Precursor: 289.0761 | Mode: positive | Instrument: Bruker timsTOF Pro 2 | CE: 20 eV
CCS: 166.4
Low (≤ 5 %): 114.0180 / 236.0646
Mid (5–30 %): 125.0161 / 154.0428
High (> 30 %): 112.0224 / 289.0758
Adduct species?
[M+H]+
Neutral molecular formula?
C13H12N4O2S
Top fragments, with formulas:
112.0224 C5H6NS+
Name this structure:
1-cyclopropyl-3-[(4-methyl-1,3-thiazol-2-yl)methyl]-2,4-dioxo-1,2,3,4-tetrahydropyrimidine-5-carbonitrile
Q: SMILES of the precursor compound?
Cc1csc(Cn2c(=O)c(C#N)cn(C3CC3)c2=O)n1
